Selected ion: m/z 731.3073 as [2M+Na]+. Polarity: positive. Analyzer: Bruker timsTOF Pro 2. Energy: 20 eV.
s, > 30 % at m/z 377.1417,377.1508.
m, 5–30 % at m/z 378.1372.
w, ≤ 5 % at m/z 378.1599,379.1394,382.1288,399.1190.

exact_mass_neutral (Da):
354.1580
What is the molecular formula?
C20H22N2O4
